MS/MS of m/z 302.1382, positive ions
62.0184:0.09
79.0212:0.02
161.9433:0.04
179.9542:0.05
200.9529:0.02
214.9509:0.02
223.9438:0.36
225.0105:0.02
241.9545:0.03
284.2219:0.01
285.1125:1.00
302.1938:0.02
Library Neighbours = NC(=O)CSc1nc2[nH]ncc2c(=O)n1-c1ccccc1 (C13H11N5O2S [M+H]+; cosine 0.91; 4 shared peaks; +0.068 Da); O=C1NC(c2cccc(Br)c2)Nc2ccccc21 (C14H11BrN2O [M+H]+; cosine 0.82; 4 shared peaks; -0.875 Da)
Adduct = [M+NH4]+
Formula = C17H16O4
Precursor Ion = C17H20NO4+
Instrument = Orbitrap ID-X
Collision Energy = NCE 20%
